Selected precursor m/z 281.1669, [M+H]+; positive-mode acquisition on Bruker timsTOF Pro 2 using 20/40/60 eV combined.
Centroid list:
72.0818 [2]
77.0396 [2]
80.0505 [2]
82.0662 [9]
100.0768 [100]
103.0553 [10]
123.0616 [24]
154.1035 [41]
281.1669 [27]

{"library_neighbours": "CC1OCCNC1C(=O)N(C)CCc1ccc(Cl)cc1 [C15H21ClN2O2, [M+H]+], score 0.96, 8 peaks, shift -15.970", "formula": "C15H21FN2O2", "fragments": "154.1035 C9H13FN+, 123.0616 C8H8F+, 100.0768 C5H10NO+, 82.0662 C5H8N+", "smiles": "C(Cc1ccc(F)cc1)N(C)C(=O)C1NCCOC1C"}
